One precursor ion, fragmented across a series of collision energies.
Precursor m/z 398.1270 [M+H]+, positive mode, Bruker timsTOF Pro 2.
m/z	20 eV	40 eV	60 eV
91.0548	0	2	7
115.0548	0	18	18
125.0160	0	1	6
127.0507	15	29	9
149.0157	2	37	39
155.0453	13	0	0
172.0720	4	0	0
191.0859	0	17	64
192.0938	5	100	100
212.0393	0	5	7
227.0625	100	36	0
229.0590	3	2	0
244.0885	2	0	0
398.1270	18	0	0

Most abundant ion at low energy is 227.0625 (C15H12Cl+); at high energy it is 192.0938 (C15H12+).
Q: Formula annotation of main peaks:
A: 227.0625 C15H12Cl+, 192.0938 C15H12+, 191.0859 C15H11+, 155.0453 C6H7N2O3+, 149.0157 C9H6Cl+, 127.0507 C5H7N2O2+, 115.0548 C9H7+
Q: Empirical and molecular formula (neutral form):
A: C21H20ClN3O3
Q: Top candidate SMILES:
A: c1ccccc1C1Cc2ccc(Cl)cc2CN1C(=O)CN1CC(=O)N(C)C1=O
Q: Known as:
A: 1-[2-(7-chloro-3-phenyl-1,2,3,4-tetrahydroisoquinolin-2-yl)-2-oxoethyl]-3-methylimidazolidine-2,4-dione
